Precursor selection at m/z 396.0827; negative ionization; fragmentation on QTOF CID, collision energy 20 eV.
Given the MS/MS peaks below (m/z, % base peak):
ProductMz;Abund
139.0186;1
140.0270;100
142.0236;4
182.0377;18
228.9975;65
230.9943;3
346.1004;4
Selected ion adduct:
[M-H]-
What's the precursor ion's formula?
C22H19ClNO2S-
List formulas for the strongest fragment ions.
228.9975 C9H8ClNO2S-; 182.0377 C9H9ClNO-; 140.0270 C7H7ClN-
Molecular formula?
C22H20ClNO2S
Which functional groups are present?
amide; benzene ring; aryl chloride
Resolved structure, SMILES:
Cc1cc(Cl)ccc1NC(=O)CS(=O)C(c1ccccc1)c1ccccc1
